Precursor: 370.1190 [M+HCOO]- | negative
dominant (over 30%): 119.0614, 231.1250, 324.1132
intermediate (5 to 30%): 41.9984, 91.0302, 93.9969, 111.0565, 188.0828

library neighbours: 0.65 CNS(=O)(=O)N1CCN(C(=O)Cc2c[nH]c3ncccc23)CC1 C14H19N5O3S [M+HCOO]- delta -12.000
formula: C13H19N5O3S
precursor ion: C14H20N5O5S-
fragments: 324.1132 C13H18N5O3S-; 231.1250 C12H15N4O-; 188.0828 C10H10N3O-; 119.0614 C7H7N2-; 41.9984 CNO-
smiles: CNS(=O)(=O)N1CCN(C(=O)c2ccnc(C3CC3)n2)CC1
instrument: Orbitrap ID-X, MSn scans merged into one pseudo-MS2
collision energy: merged NCE 15/20/40/60
